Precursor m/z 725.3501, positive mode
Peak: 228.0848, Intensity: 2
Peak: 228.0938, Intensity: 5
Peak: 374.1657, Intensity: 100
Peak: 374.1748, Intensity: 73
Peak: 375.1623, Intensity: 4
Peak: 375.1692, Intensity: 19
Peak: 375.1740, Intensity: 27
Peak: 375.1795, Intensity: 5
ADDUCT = [2M+Na]+
FORMULA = C18H21N7O
SMILES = CCn1c(C(C)Nc2cc(COC)nc3ncnn23)nc2ccccc21
INSTRUMENT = Bruker timsTOF Pro 2
COLLISION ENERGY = 40 eV
CCS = 266.5
